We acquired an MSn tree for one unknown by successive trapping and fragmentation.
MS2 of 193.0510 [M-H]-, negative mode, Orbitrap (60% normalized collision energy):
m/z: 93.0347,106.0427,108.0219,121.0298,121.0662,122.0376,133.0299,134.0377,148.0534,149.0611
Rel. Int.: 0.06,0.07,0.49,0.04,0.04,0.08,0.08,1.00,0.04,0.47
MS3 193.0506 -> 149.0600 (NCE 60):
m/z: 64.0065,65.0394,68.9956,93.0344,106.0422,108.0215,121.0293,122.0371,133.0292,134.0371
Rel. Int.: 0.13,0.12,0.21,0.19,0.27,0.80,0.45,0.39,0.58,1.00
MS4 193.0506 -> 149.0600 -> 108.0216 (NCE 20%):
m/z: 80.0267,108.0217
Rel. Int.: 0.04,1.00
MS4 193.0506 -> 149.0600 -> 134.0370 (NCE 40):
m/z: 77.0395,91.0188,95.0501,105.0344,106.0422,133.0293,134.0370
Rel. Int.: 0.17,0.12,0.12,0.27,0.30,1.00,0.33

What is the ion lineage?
C10H9O4- -(CO2)-> C9H9O2- -(C3H5)-> C6H4O2-
C10H9O4- -(CO2)-> C9H9O2- -(CH3)-> C8H6O2-
FORMULA	C10H10O4
SMILES	O=C(O)C1COc2c(O)cccc2C1
NAME	8-Hydroxychroman-3-carboxylic acid
